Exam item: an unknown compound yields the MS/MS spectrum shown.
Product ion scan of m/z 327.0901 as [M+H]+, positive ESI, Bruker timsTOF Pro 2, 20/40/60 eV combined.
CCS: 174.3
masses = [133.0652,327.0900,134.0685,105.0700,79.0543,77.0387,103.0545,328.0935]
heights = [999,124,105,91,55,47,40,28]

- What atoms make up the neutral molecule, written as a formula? C18H15ClN2O2
- SMILES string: [nH]1c(CCc2ccc3c(c2)CCO3)nc2ccc(Cl)cc2c1=O
